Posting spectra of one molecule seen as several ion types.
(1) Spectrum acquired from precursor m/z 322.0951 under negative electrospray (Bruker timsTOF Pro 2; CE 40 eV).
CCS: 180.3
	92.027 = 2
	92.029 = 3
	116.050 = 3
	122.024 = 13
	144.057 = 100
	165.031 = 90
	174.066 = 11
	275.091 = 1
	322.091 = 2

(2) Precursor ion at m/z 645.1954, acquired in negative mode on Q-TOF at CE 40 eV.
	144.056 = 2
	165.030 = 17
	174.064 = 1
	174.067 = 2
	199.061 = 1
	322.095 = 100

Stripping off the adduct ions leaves 323.1024 from 322.0951 as [M-H]-, 323.1013 from 645.1954 as [2M-H]-.
Formula	C16H13N5O3
Fragments	from the [M-H]- precursor, 165.031 C7H5N2O3-, 144.057 C8H6N3-, 122.024 C6H4NO2-, 116.050 C8H6N-
Smiles	O=C(NCc1nc(-c2ccccc2)n[nH]1)c1cccc([N+](=O)[O-])c1
Name	3-nitro-N-[(3-phenyl-1H-1,2,4-triazol-5-yl)methyl]benzamide
